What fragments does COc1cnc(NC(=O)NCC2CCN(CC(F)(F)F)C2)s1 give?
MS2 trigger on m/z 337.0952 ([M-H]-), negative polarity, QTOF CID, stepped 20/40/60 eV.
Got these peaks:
80.001(3) 84.986(3) [C2HN2S-] 113.990(78) [C3H2N2OS-] 129.013(36) [C4H5N2OS-] 261.101(3) 322.072(100) [C11H13F3N4O2S-] 337.096(12) [C12H16F3N4O2S-]
Ion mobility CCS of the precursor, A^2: 176.0
